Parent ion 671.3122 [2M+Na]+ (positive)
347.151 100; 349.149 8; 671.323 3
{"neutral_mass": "324.1620", "formula": "C15H24N4O2S", "instrument": "Bruker timsTOF Pro 2", "collision_energy": "20 eV", "ccs": "272.6"}
